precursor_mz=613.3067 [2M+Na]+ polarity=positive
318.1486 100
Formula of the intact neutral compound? C16H22FNO3. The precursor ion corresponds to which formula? C32H44F2N2NaO6+. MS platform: Bruker timsTOF Pro 2. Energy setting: 40 eV. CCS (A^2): 248.8.
